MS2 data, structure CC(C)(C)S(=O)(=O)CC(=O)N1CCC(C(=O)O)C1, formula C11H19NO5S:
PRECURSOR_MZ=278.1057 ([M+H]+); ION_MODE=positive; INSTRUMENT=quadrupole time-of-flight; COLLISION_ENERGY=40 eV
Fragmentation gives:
[70.065,39.0]
[98.060,100.0]
[111.044,16.2]
[112.076,77.8]
[114.055,37.7]
[140.071,96.4]
[142.050,33.4]
[157.074,22.4]
